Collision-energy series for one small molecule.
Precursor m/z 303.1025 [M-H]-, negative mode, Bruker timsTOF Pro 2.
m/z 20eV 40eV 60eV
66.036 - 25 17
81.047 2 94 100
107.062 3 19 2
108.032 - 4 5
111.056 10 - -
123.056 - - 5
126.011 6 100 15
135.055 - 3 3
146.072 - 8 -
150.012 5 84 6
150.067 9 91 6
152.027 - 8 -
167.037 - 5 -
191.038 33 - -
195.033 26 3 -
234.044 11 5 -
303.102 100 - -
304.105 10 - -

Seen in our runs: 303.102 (C15H16ClN4O-) tops the low-energy scan, 81.047 (C4H5N2-) tops the high-energy scan.
Fragment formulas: 195.033 C9H8ClN2O-; 191.038 C10H8ClN2-; 150.067 C7H8N3O-; 150.012 C8H5ClN-; 126.011 C6H5ClN-; 111.056 C5H7N2O-; 81.047 C4H5N2-; 66.036 C4H4N-. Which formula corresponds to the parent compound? C15H17ClN4O. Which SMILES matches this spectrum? N1(C(=O)c2cc(C)n[nH]2)CCN(c2cccc(Cl)c2)CC1.
